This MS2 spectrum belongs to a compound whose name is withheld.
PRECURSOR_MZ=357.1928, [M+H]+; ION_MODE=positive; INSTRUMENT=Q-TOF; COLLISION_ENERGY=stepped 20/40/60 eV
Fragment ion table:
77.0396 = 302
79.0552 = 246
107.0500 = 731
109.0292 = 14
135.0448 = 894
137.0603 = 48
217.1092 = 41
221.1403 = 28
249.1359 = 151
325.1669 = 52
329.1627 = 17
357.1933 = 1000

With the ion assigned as [M+H]+, the free molecule has mass 357.1928 - 1.0073 = 356.1855.
At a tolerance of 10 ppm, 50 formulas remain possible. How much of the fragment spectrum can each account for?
C12H24N10OS 0.0 ppm, 100%
C16H33FO3S2 0.0 ppm, 100%
C19H24N4O3 +1.9 ppm, 100%
C19H32O2S2 +3.2 ppm, 100%
C18H28O7 +5.7 ppm, 100%
C19H24N4O3 or C18H28O7? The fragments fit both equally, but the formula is C19H24N4O3 (+1.9 ppm, RDBE 10).
So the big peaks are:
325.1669 C18H21N4O2+, loss of methanol (CH4O)
249.1359 C12H17N4O2+, loss of C7H8O
217.1092 C11H13N4O+, loss of C8H12O2
137.0603 C8H9O2+, loss of C11H16N4O
135.0448 C8H7O2+, loss of C11H18N4O
107.0500 C7H7O+, loss of C12H18N4O2
79.0552 C6H7+, loss of C13H18N4O3
77.0396 C6H5+, loss of C13H20N4O3
Conclusion: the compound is COCc1n[nH]c(C2CN(C(=O)c3ccoc3C3CC3)CC2C2CC2)n1, formula C19H24N4O3.
Other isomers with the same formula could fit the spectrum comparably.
